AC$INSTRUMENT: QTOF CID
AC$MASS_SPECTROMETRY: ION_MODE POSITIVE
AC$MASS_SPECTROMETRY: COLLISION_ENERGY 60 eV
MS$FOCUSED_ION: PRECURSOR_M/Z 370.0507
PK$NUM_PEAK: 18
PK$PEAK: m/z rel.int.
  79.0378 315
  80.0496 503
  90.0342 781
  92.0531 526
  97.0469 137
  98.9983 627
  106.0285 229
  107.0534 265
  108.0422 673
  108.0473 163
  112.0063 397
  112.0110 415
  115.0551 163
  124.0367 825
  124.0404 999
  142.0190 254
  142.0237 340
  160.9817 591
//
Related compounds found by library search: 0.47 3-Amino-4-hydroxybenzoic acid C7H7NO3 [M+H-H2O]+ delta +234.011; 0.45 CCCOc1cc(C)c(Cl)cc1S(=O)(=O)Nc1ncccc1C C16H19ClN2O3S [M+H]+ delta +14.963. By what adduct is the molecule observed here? [M+H]+. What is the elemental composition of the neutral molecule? C16H16ClNO5S. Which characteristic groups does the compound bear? carboxylic acid; aniline nitrogen; sulfonamide; benzene ring; aryl chloride. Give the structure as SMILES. Clc1cc(S(=O)(=O)Nc2cccc(C(=O)O)c2)c(OCC)cc1C.
